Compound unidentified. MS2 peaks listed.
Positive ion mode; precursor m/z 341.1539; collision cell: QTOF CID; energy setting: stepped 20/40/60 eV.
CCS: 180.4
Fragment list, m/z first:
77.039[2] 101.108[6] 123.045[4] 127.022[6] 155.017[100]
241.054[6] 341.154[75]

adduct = [M+H]+
precursor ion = C16H25N2O4S+
diagnostic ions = 77.039 = phenyl
formula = C16H24N2O4S
groups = amide, methoxy, secondary amine, benzene ring, piperazine
smiles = COc1ccc(S(=O)(=O)CC(C)C(=O)N2CCNCC2C)cc1
name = 3-(4-methoxybenzenesulfonyl)-2-methyl-1-(2-methylpiperazin-1-yl)propan-1-one
